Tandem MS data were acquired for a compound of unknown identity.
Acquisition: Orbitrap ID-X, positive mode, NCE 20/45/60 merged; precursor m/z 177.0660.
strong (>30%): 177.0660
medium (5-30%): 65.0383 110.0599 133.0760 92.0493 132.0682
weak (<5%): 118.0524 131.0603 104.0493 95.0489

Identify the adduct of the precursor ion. [M+H]+. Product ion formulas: 133.0760 C8H9N2+; 132.0682 C8H8N2+; 118.0524 C7H6N2+. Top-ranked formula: C9H8N2O2. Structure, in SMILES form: Cc1ccc2ncc(C(=O)O)n2c1.
